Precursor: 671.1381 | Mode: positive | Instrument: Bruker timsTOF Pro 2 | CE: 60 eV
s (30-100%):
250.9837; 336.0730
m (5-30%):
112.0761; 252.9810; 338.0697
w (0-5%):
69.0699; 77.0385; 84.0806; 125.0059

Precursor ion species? [2M+H]+. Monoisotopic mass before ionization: 335.0650. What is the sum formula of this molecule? C16H17NO3S2. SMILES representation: O=C(c1ccc(S(=O)(=O)c2ccccc2)s1)N1CCCCC1.
